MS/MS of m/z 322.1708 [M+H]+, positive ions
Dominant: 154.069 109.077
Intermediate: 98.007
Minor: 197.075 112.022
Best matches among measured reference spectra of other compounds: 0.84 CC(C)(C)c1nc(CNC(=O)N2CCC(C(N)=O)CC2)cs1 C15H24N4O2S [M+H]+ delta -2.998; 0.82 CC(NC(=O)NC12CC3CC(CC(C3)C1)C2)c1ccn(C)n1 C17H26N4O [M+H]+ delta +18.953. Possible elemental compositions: C14H28ClN3OS (-2.0 ppm), C9H22F3N5O4 (+3.5 ppm), C15H23N5OS (+3.7 ppm); 26 CHNOPSFCl formulas within 10 ppm. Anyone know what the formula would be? C15H23N5OS. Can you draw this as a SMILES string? CC(C)(C)c1nc(CNC(=O)NCc2cc(CC)n[nH]2)cs1. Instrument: Bruker timsTOF Pro 2. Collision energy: 40 eV. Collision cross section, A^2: 180.8.
